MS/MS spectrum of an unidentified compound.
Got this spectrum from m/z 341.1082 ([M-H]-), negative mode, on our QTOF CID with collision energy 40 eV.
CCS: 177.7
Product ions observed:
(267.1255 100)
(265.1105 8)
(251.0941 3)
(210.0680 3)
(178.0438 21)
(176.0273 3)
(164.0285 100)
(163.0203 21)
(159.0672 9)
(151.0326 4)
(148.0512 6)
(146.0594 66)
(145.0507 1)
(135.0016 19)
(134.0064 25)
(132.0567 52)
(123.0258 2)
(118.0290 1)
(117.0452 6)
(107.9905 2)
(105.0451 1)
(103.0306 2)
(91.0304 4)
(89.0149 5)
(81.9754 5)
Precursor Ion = C17H17N4O2S-
Formula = C17H18N4O2S
Rdbe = 11
Groups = amide; methoxy; nitrile; thioether; benzene ring
Smiles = COc1ccc(CNC(=O)CSc2nnc(C)c(C)c2C#N)cc1
